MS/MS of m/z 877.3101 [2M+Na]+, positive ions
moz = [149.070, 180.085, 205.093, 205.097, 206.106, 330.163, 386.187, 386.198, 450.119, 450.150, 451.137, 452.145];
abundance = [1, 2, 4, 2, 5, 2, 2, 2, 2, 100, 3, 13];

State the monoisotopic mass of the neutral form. 427.1599. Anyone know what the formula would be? C19H29N3O4S2. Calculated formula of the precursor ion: C38H58N6NaO8S4+. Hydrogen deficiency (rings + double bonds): 7. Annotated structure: CC(=O)N1CCN(C(=O)C(C)S(=O)(=O)Cc2csc(C3CCCCC3)n2)CC1. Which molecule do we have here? 1-(4-acetylpiperazin-1-yl)-2-[(2-cyclohexyl-1,3-thiazol-4-yl)methanesulfonyl]propan-1-one. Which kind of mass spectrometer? Bruker timsTOF Pro 2. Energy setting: 60 eV. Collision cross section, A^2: 279.1.
